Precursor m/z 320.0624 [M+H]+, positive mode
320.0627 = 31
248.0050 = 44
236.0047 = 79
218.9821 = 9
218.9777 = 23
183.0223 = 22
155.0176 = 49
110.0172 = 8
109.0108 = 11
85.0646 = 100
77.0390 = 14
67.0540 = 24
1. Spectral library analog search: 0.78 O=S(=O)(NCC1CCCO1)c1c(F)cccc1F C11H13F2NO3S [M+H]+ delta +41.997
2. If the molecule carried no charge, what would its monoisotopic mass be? 319.0548
3. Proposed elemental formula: C12H17NO5S2
4. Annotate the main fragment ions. 248.0050 C8H10NO4S2+; 236.0047 C7H10NO4S2+; 155.0176 C7H7O2S+; 85.0646 C5H9O+; 67.0540 C5H7+
5. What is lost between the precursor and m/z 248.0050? C4H8O
6. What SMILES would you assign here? CS(=O)(=O)c1ccc(S(=O)(=O)NCC2CCCO2)cc1
7. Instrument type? Bruker timsTOF Pro 2
8. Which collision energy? 20/40/60 eV combined
9. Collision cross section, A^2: 173.4
